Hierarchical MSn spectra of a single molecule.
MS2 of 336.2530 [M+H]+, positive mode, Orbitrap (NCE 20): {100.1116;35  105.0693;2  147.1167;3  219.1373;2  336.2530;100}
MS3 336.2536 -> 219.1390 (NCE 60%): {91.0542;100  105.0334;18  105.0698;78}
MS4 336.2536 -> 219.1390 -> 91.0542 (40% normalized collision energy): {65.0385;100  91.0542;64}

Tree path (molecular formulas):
C20H34NO3+ -(C6H15NO)-> C14H19O2+ -(C7H12O2)-> C7H7+
formula: C20H33NO3
name: Oxeladin
smiles: CCN(CC)CCOCCOC(=O)C(CC)(CC)c1ccccc1
